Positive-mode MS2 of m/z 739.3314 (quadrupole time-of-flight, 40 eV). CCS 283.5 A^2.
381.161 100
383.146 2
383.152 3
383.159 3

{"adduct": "[2M+Na]+", "formula": "C20H26N2O2S"}
